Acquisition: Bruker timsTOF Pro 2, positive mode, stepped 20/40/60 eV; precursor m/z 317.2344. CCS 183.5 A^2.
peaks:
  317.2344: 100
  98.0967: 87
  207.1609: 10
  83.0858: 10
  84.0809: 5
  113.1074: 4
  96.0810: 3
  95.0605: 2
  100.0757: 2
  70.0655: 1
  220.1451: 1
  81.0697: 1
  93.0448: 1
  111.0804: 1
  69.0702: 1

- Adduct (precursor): [M+H]+
- Possible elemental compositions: C18H28N4O (+2.6 ppm), C18H36S2 (+4.0 ppm), C13H28F4N4 (+6.7 ppm), C11H25FN10 (+7.4 ppm); 10 CHNOPSFCl formulas within 10 ppm
- Formula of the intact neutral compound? C18H28N4O
- Groups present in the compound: amide; secondary amine; pyrimidine
- Annotated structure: O=C(CC1CCCC1)N(Cc1cncnc1)C1CCCNCC1
